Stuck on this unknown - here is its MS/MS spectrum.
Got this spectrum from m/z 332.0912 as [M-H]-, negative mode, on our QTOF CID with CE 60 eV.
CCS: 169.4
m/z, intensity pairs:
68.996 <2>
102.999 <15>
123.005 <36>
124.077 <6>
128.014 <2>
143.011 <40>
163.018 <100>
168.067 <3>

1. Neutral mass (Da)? 333.0988
2. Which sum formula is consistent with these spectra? C15H15F4NO3
3. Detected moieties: carboxylic acid; amide; benzene ring; trifluoromethyl; aryl fluoride
4. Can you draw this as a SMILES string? Fc1ccc(C(=O)NC2CCC(C(=O)O)CC2)c(C(F)(F)F)c1
5. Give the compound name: 4-[4-fluoro-2-(trifluoromethyl)benzamido]cyclohexane-1-carboxylic acid
